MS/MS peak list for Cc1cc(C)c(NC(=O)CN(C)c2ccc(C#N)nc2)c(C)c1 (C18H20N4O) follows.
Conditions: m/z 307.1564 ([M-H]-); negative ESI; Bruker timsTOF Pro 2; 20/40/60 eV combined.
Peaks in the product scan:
103.030 100 C6H3N2-
131.048 13 C9H7O-
132.056 6 C7H6N3-
146.072 13 C8H8N3-
157.028 8 C8H3N3O-
172.051 2 C9H6N3O-
307.156 100 C18H19N4O-
Collision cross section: 190.3
